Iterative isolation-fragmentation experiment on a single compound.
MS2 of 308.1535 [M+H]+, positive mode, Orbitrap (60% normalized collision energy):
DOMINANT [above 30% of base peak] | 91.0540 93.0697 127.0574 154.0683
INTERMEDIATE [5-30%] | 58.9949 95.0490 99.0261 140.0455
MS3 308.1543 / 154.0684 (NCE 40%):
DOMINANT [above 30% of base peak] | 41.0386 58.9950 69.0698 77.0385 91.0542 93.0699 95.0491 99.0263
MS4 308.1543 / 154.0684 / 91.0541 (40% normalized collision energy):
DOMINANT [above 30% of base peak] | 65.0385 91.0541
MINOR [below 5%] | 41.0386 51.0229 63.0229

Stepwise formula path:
C14H22N5OS+, minus C6H10N4O gives C8H12NS+
Molecular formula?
C14H21N5OS
Structure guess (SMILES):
[nH]1ncc(C(=O)N(C)C)c1NCc1ncc(C(C)(C)C)s1
